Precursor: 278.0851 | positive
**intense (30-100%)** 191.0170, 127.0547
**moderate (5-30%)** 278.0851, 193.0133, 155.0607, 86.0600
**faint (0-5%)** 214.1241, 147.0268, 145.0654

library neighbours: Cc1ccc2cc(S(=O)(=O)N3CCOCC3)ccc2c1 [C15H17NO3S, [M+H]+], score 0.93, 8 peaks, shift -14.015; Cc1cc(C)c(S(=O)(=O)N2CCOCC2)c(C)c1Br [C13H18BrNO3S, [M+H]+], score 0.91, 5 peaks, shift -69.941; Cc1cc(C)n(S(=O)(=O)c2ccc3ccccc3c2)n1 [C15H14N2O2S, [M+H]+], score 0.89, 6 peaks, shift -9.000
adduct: [M+H]+
neutral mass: 277.0773
formula: C14H15NO3S
fragments: 191.0170 C10H7O2S+; 127.0547 C10H7+; 86.0600 C4H8NO+
name: 4-(naphthalene-2-sulfonyl)morpholine
smiles: O=S(=O)(c1ccc2ccccc2c1)N1CCOCC1
instrument: Bruker timsTOF Pro 2
collision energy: 20 eV
ccs: 158.5
